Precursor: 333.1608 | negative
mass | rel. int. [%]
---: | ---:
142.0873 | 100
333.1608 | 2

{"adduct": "[M-H]-", "neutral_mass": "334.1693", "formula": "C18H23FN2O3", "name": "1-[(5-fluoro-1,2,3,4-tetrahydronaphthalen-1-yl)carbamoyl]-3-methylpiperidine-4-carboxylic acid", "smiles": "CC1CN(C(=O)NC2CCCc3c(F)cccc32)CCC1C(=O)O", "instrument": "Bruker timsTOF Pro 2", "collision_energy": "20 eV", "ccs": "196.6"}
